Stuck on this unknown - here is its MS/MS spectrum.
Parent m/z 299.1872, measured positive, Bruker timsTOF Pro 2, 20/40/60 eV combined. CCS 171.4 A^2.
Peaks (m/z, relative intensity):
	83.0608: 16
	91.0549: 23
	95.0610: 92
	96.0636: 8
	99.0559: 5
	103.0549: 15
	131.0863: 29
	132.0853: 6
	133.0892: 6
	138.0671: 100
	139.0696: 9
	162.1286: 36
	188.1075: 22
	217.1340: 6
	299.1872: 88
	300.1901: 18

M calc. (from [M+H]+): 299.1872 - 1.0073 = 298.1799 Da
Exam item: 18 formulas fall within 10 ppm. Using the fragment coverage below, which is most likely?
C17H22N4O +1.9 ppm, 90%
C14H23FN4O2 -1.9 ppm, 83%
C10H19FN10 +7.1 ppm, 57%
C14H26N4OS -9.4 ppm, 84%
Fragment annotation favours C17H22N4O, with a +1.9 ppm error and RDBE of 9.
Here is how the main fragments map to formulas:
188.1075 C12H14NO+, loss of C5H9N3
162.1286 C11H16N+, loss of C6H7N3O
138.0671 C6H8N3O+, loss of C11H15N
133.0892 C9H11N+, loss of C8H12N3O
131.0863 C10H11+, loss of C7H12N4O
103.0549 C8H7+, loss of C9H16N4O
95.0610 C5H7N2+, loss of C12H16N2O
91.0549 C7H7+, loss of C10H16N4O
83.0608 C4H7N2+, loss of C13H16N2O
Substructures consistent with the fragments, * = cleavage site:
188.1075 *C(=O)N(C)CC1(c2ccccc2)CC1
162.1286 *N(C)CC1(c2ccccc2)CC1
138.0671 *C(=O)NCc1ccnn1C
131.0863 *CC1(c2ccccc2)CC1
The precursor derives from 3-methyl-1-[(1-methyl-1H-pyrazol-5-yl)methyl]-3-[(1-phenylcyclopropyl)methyl]urea (C17H22N4O), SMILES CN(CC1(c2ccccc2)CC1)C(=O)NCc1ccnn1C.
